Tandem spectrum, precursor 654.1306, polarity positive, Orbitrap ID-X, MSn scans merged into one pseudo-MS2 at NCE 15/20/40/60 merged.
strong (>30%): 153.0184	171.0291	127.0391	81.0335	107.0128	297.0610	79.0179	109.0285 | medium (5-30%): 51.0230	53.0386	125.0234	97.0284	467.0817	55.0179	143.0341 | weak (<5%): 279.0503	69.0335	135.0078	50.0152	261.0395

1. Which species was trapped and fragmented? [M+NH4]+
2. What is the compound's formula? C27H24O18
3. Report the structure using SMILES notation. O=C(OCC1OC(OC(=O)c2cc(O)c(O)c(O)c2)C(O)C(OC(=O)c2cc(O)c(O)c(O)c2)C1O)c1cc(O)c(O)c(O)c1
4. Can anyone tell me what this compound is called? 1,3,6-Tris-o-(3,4,5-trihydroxybenzoyl)hexopyranose
